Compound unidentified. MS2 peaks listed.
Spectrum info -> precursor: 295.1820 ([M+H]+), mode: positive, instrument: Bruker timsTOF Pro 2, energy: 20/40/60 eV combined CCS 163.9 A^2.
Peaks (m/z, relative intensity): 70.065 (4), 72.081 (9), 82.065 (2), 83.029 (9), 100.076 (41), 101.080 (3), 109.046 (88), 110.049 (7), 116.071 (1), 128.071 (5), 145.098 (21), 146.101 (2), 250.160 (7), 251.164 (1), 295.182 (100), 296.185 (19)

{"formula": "C16H23FN2O2", "groups": "amide; tertiary amine; benzene ring; morpholine; aryl fluoride", "smiles": "CC1CN(C(C)CCc2cccc(F)c2)CC(C(N)=O)O1"}
